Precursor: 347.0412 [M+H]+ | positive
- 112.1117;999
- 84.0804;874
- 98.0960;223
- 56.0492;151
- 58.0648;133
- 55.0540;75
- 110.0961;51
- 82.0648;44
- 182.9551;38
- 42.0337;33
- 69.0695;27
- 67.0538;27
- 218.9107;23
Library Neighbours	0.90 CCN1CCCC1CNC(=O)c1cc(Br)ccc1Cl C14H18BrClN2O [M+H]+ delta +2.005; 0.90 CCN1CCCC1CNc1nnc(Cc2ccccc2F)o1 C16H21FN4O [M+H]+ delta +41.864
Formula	C13H19BrN2O2S
Rdbe	5
Smiles	CCN1CCCC1CNS(=O)(=O)c1ccc(Br)cc1
Instrument	Orbitrap ID-X
Collision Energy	NCE 60
